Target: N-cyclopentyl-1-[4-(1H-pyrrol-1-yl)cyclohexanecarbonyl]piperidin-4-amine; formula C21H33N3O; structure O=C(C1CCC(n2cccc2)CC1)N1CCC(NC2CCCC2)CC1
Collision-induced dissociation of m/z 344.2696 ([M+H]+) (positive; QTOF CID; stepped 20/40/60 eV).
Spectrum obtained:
- above 30% of base peak: 176.1073 [C11H14NO+] 344.2705 [C21H34N3O+]
- 5-30%: 81.0706 [C6H9+] 84.0815 [C5H10N+] 120.0813 [C8H10N+] 148.1125 [C10H14N+] 169.1704 [C10H21N2+] 277.2277 [C17H29N2O+]
- below 5%: 68.0504 [C4H6N+] 79.0550 [C6H7+] 80.0502 [C5H6N+] 106.0658 [C7H8N+] 261.1967 [C16H25N2O+]
